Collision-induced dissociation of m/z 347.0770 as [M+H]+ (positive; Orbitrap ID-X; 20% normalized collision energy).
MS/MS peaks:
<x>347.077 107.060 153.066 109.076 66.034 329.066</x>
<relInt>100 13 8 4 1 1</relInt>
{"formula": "C16H12F2N4OS", "smiles": "c1(F)ccc(-c2csc(NC(=O)c3ncnc(C)c3C)n2)c(F)c1"}
